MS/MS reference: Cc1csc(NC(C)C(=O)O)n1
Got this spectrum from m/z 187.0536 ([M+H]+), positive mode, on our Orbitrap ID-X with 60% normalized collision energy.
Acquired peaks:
m/z, 相対強度
44.979, 43
46.995, 10
62.990, 22
70.995, 28
72.002, 60
73.010, 83
88.021, 26
114.024, 100
114.037, 36
115.032, 50
141.048, 15
